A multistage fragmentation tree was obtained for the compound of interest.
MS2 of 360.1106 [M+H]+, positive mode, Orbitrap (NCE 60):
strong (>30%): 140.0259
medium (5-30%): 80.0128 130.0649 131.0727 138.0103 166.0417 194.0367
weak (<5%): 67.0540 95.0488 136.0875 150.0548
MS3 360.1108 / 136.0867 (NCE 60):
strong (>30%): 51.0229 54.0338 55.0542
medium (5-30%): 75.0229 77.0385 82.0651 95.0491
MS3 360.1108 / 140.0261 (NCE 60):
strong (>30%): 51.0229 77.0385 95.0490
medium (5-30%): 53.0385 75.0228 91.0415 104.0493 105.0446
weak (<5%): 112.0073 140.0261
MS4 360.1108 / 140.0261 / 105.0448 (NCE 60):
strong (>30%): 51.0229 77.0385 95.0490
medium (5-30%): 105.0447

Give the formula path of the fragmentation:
C18H19ClN3O3+, minus C11H12N2O3 gives C7H7ClN+
{"formula": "C18H18ClN3O3", "smiles": "O=C(NC1CCN(c2ccccc2Cl)C1=O)c1onc2c1CCCC2", "name": "N-[1-(2-chlorophenyl)-2-oxopyrrolidin-3-yl]-4,5,6,7-tetrahydro-2,1-benzoxazole-3-carboxamide"}
